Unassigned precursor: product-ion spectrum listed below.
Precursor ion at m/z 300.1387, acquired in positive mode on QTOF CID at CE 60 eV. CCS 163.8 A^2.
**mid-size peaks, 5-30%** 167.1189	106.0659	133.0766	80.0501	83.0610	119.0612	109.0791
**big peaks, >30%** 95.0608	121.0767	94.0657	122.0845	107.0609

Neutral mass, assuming [M+H]+: 300.1387 - 1.0073 = 299.1314 Da.
31 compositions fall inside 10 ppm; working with C13H21N3O3S (+3.5 ppm; RDBE 5).
Main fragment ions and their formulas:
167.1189 C9H15N2O+, loss of C4H7NO2S
133.0766 C8H9N2+, loss of C5H13NO3S
122.0845 C7H10N2+, loss of C6H12NO3S
121.0767 C7H9N2+, loss of C6H13NO3S
107.0609 C6H7N2+, loss of C7H15NO3S
106.0659 C7H8N+, loss of C6H14N2O3S
95.0608 C5H7N2+, loss of C8H15NO3S
94.0657 C6H8N+, loss of C7H14N2O3S
80.0501 C5H6N+, loss of C8H16N2O3S
Solution: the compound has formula C13H21N3O3S and SMILES Cn1nccc1C1OCCCC1CNS(=O)(=O)C1CC1.
